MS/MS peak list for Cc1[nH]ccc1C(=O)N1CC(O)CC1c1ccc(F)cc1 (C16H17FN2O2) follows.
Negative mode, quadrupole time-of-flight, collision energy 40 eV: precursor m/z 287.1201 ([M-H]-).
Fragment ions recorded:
strong (>30%): 80.050 [C5H6N-] 136.056 [C8H7FN-]
medium (5-30%): 66.036 108.045 [C6H6NO-] 132.026 [C8H3FN-] 134.038 134.042 [C8H5FN-] 134.046 160.058 [C10H7FN-] 161.064 [C10H8FN-] 269.110 [C16H14FN2O-] 287.115
CCS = 170.0
